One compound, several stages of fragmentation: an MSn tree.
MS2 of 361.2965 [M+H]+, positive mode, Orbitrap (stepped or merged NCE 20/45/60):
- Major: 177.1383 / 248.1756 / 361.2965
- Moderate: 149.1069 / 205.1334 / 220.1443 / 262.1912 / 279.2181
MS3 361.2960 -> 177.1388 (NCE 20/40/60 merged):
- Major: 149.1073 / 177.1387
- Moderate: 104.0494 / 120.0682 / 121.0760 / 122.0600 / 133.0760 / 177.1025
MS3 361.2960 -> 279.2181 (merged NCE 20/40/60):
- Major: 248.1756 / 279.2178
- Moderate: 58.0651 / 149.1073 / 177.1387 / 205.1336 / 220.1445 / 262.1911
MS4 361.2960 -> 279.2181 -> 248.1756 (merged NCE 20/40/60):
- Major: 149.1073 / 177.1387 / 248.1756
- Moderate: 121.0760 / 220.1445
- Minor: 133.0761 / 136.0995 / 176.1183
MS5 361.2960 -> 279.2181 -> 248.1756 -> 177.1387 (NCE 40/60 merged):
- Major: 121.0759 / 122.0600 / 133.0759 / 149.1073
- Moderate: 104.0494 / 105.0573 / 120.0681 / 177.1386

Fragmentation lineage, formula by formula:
C21H37N4O+ -(C10H20N2O)-> C11H17N2+
C21H37N4O+ -(C6H10)-> C15H27N4O+ -(CH5N)-> C14H22N3O+ -(C3H5NO)-> C11H17N2+
formula: C21H36N4O
smiles: CCN(CC)c1cc(CCC(=O)NCCN(C)C2CCCCC2)ccn1
